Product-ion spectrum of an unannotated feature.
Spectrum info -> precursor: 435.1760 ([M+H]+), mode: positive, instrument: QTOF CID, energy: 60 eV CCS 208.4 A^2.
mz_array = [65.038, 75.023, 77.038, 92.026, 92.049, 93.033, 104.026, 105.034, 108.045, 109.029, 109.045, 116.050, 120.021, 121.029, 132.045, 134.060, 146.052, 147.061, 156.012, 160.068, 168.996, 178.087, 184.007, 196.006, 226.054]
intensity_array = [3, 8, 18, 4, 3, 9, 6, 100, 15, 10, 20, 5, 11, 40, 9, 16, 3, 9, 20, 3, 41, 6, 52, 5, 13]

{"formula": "C22H27FN2O4S", "groups": "amide, alcohol, sulfonamide, benzene ring, piperidine, aryl fluoride", "smiles": "N1(C(=O)c2cccc(S(=O)(=O)NC(C)C)c2)CCC(O)(Cc2ccccc2F)CC1"}
